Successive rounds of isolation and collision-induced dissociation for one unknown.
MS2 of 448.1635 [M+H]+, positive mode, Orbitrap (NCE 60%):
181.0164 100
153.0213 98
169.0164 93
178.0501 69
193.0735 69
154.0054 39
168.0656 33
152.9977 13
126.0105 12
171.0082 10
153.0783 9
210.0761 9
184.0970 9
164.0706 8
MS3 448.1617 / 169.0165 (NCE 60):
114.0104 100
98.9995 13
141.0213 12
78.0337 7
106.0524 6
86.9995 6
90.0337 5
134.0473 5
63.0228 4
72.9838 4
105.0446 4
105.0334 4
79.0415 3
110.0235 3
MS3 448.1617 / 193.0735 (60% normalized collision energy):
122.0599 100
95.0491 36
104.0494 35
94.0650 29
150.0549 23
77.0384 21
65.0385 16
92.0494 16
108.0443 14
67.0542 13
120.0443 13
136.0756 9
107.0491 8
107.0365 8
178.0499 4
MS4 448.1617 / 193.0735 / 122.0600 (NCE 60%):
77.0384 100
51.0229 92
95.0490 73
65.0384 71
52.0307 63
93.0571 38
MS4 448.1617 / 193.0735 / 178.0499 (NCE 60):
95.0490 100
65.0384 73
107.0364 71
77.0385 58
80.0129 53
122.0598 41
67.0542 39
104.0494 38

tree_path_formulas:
C22H27ClN3O5+, minus C15H21NO4 gives C7H6ClN2O+
formula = C22H26ClN3O5
smiles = COc1cc(NC(=O)Cn2c3ccc(Cl)cc3c(=O)n2C(C)(C)C)cc(OC)c1OC
